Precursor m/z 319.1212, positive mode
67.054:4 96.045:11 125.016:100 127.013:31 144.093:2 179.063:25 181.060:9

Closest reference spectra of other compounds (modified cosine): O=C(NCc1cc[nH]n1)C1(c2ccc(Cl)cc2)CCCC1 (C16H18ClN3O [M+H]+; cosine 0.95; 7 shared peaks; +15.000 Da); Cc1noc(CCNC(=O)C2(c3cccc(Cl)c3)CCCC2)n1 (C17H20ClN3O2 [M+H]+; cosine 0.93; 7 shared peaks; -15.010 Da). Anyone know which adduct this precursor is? [M+H]+. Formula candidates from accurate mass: C10H18F4N4OS (+0.6 ppm), C17H19ClN2O2 (+1.3 ppm), C9H17F3N4O5 (-3.7 ppm), C16H24Cl2O2 (-4.4 ppm); 60 CHNOPSFCl formulas within 10 ppm. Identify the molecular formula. C17H19ClN2O2. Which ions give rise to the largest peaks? 179.063 C11H12Cl+, 125.016 C7H6Cl+, 96.045 C5H6NO+, 67.054 C5H7+. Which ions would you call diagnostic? 125.016 = chlorobenzyl. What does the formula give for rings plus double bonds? 9. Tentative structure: Cc1cc(CNC(=O)C2(c3ccc(Cl)cc3)CCCC2)on1. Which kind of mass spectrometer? Bruker timsTOF Pro 2. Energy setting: 40 eV. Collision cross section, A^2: 177.2.
